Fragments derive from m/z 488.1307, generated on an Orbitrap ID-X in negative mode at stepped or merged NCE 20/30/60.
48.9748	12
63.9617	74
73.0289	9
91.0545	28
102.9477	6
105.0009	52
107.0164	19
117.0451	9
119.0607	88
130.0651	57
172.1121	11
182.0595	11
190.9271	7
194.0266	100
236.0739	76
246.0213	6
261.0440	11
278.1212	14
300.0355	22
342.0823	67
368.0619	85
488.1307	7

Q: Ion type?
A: [M-H]-
Q: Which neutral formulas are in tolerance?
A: C21H24ClF4N5S (+0.6 ppm), C29H22F3NOS (+1.1 ppm), C23H27N3O5S2 (-2.5 ppm); 181 CHNOPSFCl formulas within 5 ppm
Q: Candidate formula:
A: C23H27N3O5S2
Q: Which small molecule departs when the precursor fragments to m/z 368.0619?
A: C7H8N2
Q: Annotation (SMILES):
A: CCCS(=O)(=O)c1c(S(=O)(=O)CCC)c2c(C)cccn2c1C(=O)NN=Cc1ccccc1
